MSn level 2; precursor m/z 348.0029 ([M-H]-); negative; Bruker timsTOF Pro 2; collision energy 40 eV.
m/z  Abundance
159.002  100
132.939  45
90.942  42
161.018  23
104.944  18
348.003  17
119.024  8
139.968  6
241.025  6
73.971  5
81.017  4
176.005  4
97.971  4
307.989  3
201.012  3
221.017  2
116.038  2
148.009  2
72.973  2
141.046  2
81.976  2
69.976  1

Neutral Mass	349.0099
Precursor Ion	C12H9ClF2N3O3S-
Formula	C12H10ClF2N3O3S
Rdbe	8
Groups	amide, phenol, pyridine, aryl chloride
Smiles	O=C(NCc1cccnc1OCC(F)F)c1snc(O)c1Cl
